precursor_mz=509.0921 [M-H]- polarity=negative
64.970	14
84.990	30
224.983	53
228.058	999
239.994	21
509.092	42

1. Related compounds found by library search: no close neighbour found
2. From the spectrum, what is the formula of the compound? C24H22ClF3N2O3S
3. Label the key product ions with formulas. 228.058 C14H11ClN-
4. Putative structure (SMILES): S(=O)(=O)(NCCCN1c2ccccc2CCc2ccc(Cl)cc21)c1ccc(OC(F)(F)F)cc1
5. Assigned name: RTC-5
6. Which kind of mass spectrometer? Orbitrap ID-X
7. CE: 45% (normalized)
